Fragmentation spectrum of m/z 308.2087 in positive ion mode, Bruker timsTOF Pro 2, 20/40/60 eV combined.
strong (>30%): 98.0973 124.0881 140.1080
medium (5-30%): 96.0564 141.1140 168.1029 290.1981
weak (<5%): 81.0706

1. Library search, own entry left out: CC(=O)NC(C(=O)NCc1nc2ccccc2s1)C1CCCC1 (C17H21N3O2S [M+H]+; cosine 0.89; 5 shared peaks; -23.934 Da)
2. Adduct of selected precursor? [M+H]+
3. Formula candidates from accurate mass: C15H25N5O2 (+1.9 ppm), C15H33NOS2 (+3.5 ppm), C10H23F2N9 (-9.8 ppm); 10 CHNOPSFCl formulas within 10 ppm
4. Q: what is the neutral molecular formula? C15H25N5O2
5. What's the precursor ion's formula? C15H26N5O2+
6. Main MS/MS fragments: 290.1981 C15H24N5O+, 168.1029 C9H14NO2+, 141.1140 C6H13N4+, 140.1080 C8H14NO+, 124.0881 C6H10N3+, 98.0973 C6H12N+, 96.0564 C4H6N3+, 81.0706 C6H9+
7. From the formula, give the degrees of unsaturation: 6
8. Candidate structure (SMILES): CCn1nc(C)c(CNC(=O)C(CC2CCC2)NC(C)=O)n1
